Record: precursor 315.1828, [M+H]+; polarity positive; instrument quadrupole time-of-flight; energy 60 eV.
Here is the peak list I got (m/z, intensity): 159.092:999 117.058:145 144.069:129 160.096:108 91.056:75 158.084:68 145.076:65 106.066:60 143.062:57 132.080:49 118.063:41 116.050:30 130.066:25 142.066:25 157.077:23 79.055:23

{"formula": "C17H22N4O2", "smiles": "c12ccc(C)cc1nc(CNC(=O)C1(C)CCC(=O)NC1)n2C"}
